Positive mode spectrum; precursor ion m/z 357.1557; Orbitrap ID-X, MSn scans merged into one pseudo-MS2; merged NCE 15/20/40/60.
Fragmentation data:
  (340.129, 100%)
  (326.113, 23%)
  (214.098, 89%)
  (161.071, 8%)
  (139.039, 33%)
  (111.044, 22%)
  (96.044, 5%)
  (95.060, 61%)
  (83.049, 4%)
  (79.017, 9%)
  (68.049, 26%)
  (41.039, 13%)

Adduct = [M+NH4]+
Neutral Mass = 339.1219
Precursor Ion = C18H21N4O4+
Neutral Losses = H3N (ammonia from the adduct) to 340.129
Formula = C18H17N3O4
Rdbe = 12
Smiles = COC(=O)c1ccc(Cn2nc(C3CC3)n(-c3ccccc3)c2=O)o1
